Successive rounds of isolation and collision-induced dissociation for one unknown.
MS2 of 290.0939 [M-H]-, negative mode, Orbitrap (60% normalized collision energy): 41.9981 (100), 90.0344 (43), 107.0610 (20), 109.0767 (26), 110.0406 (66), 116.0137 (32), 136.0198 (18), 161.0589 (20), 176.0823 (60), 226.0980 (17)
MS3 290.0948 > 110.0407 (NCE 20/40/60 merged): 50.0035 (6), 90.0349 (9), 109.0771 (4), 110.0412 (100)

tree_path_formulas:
C14H13FN3O3- -(C8H8N2O3)-> C6H5FN-
{"formula": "C14H14FN3O3", "smiles": "Cc1nn(C)c(C)c1C(=O)Nc1ccc(F)c(C(=O)O)c1"}
